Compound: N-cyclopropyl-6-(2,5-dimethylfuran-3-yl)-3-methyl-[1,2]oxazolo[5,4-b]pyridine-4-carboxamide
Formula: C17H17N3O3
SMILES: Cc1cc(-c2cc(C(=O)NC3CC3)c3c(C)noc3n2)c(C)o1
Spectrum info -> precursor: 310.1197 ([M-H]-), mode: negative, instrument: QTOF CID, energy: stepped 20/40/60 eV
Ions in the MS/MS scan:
114.035 | 7 / 116.051 | 6 /
142.029 | 5 / 143.037 | 4 /
158.062 | 7 / 171.032 | 5 /
185.072 | 3 "C11H9N2O-" / 186.056 | 100 /
200.072 | 26 / 227.083 | 55 "C13H11N2O2-" /
283.109 | 17 "C16H15N2O3-" / 310.120 | 40 "C17H16N3O3-"
